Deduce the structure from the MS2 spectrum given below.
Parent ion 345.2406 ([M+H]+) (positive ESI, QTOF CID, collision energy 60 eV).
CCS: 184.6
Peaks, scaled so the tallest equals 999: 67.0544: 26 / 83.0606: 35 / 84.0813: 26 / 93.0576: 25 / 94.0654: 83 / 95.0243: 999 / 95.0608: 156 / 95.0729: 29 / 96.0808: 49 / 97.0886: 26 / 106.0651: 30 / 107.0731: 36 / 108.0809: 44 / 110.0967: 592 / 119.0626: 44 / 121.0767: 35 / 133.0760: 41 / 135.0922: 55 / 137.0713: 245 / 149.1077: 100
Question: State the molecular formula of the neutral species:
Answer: C18H28N6O
Question: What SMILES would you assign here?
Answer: CC(C)n1ccc(C(=O)NCC2CCCN(C)C2c2ccnn2C)n1
